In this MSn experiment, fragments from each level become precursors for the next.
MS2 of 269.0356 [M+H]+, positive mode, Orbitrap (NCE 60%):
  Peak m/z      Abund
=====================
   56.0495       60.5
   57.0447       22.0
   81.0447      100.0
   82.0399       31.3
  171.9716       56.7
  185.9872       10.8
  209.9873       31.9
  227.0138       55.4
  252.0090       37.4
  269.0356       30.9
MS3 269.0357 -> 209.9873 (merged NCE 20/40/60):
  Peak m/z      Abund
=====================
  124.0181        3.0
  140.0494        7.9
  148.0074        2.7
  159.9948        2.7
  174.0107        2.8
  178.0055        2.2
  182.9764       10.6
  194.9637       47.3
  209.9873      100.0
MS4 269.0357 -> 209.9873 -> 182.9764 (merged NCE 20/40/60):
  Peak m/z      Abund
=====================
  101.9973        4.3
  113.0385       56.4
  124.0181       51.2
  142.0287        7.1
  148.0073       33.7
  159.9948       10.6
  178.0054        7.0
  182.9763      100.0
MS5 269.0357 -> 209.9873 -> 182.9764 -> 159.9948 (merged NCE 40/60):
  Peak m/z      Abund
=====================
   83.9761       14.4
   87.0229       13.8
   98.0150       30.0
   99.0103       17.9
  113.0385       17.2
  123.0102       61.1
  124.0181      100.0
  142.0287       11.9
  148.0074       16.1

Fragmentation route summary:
C11H11Cl2N4+ -(CH5N3)-> C10H6Cl2N+ -(CHN)-> C9H5Cl2+
{"formula": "C11H10Cl2N4", "smiles": "CNc1cc(-c2cccc(Cl)c2Cl)nc(N)n1"}
